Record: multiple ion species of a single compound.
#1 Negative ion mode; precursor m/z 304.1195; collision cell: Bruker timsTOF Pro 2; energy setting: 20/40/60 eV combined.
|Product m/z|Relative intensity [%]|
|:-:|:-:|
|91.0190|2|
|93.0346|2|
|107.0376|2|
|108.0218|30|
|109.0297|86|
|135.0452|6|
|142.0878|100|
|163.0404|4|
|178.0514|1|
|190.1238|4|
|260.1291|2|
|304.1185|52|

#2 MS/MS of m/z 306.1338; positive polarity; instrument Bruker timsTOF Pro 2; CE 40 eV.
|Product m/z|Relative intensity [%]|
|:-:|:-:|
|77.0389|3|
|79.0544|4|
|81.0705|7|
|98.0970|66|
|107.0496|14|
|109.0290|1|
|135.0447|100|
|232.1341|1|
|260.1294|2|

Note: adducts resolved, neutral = 305.1268 from 304.1195 as [M-H]-, 305.1265 from 306.1338 as [M+H]+.
Question: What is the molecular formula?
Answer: C16H19NO5
Question: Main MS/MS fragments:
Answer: from the [M+H]+ precursor, 135.0447 C8H7O2+; 107.0496 C7H7O+; 98.0970 C6H12N+; 81.0705 C6H9+; 79.0544 C6H7+
Question: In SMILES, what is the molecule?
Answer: C1(C(=O)NC2(C(=O)O)CCCCC2)COc2ccccc2O1
Question: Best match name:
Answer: 1-(2,3-dihydro-1,4-benzodioxine-2-amido)cyclohexane-1-carboxylic acid
